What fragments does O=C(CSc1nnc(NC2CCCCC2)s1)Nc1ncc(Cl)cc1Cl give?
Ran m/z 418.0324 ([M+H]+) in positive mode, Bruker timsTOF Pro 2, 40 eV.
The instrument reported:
msms = [(70.040,4),(83.086,46),(98.035,43),(133.984,5),(142.069,32),(152.119,9),(162.983,3),(173.980,31),(174.983,30),(180.114,24),(202.978,100),(214.048,10),(216.063,4),(256.058,81)]
Ion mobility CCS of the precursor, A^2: 198.8
